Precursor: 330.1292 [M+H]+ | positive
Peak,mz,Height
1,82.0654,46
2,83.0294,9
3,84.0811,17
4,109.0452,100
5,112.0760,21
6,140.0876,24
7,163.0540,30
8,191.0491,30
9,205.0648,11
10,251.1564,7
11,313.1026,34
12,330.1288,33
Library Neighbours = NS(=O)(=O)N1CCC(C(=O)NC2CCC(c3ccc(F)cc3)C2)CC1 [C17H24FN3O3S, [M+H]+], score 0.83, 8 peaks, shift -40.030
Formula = C14H20FN3O3S
Smiles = CN(Cc1cccc(F)c1)C(=O)C1CCN(S(N)(=O)=O)CC1
Instrument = Bruker timsTOF Pro 2
Collision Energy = 20/40/60 eV combined
Ccs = 174.3
